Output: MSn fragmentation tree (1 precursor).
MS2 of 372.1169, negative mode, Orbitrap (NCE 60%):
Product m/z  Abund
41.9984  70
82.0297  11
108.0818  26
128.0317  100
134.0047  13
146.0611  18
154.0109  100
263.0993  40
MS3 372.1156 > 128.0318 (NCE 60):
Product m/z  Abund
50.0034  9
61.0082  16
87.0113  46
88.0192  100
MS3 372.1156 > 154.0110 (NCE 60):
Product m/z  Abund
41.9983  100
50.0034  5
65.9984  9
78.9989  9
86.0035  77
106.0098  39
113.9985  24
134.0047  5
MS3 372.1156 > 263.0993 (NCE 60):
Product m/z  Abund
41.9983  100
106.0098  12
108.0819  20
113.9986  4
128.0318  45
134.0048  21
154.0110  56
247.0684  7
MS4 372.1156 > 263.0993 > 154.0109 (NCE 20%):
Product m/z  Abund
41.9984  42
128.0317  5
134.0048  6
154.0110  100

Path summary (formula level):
C19H16F2N3O3- -(C13H12N2O3)-> C6H4F2N-
C19H16F2N3O3- -(C12H14N2O2)-> C7H2F2NO-
What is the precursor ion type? [M-H]-. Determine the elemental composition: C19H17F2N3O3. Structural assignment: C#CCNC(=O)C(=O)c1c(C)c(C(=O)Nc2ccc(F)c(F)c2)n(C)c1C. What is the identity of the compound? GLP-26.
